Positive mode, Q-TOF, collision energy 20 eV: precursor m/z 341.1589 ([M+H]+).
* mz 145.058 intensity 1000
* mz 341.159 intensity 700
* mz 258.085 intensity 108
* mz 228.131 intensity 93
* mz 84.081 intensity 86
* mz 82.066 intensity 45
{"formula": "C16H19F3N4O", "rdbe": "8", "smiles": "c1nn(CC(F)F)cc1CN1CCC(Oc2ncccc2F)CC1"}
